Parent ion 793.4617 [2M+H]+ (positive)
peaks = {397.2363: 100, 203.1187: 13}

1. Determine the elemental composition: C21H28N6O2
2. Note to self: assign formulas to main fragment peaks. 203.1187 C12H15N2O+
3. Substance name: N-[1-(1-methyl-1H-pyrazol-5-yl)-2-oxopiperidin-3-yl]-6-(4-methylpiperidin-1-yl)pyridine-3-carboxamide
4. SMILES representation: CC1CCN(c2ccc(C(=O)NC3CCCN(c4ccnn4C)C3=O)cn2)CC1
5. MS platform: Bruker timsTOF Pro 2
6. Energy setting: 40 eV
7. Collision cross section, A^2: 282.4
